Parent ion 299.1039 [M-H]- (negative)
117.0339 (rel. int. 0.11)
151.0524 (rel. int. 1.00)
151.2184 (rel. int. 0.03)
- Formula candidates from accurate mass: C16H16N2O4 (+0.6 ppm), C10H22Cl2N4O2 (-2.7 ppm), C12H22ClFO5 (-9.3 ppm); 43 CHNOPSFCl formulas within 10 ppm
- What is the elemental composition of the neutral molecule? C16H16N2O4
- Which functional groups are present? carboxylic acid, amide, benzene ring, pyridine
- Suggested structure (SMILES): Cn1cc(C(=O)NCC(C(=O)O)c2ccccc2)ccc1=O
- Which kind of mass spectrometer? Bruker timsTOF Pro 2
- Energy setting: 40 eV
- CCS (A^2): 271.9
